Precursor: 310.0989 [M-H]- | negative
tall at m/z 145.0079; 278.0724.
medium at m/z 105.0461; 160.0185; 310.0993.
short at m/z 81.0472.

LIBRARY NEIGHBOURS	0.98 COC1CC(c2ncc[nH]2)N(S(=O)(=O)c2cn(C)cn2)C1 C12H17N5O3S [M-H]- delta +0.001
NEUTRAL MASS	311.1052
FORMULA	C12H17N5O3S
NEUTRAL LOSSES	CH4O (methanol) to 278.0724
RDBE	7
SMILES	COC1CC(c2ncc[nH]2)N(S(=O)(=O)c2ccnn2C)C1
INSTRUMENT	Bruker timsTOF Pro 2
COLLISION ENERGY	20 eV
CCS	163.5
